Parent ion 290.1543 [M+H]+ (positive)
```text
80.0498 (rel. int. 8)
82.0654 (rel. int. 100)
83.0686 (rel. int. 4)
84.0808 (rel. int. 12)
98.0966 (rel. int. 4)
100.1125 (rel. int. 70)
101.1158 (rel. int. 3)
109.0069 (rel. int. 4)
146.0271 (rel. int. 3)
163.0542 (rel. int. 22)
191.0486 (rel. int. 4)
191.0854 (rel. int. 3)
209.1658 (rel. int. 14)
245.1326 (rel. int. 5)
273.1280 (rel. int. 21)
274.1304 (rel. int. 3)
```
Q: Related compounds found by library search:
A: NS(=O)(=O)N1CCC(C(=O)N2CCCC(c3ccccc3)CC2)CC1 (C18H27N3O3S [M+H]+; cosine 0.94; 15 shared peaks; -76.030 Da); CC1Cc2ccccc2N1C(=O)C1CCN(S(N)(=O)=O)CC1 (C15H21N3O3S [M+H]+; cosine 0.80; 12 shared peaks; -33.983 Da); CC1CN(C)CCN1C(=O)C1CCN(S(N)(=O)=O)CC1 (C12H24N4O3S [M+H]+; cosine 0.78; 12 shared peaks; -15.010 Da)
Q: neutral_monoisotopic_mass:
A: 289.1460
Q: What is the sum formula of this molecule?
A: C12H23N3O3S
Q: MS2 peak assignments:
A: 163.0542 C5H11N2O2S+; 100.1125 C6H14N+; 82.0654 C5H8N+
Q: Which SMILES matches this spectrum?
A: C1CC(C(=O)N2CCCCCC2)CCN1S(N)(=O)=O
Q: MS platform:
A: Bruker timsTOF Pro 2
Q: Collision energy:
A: 40 eV
Q: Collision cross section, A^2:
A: 164.4
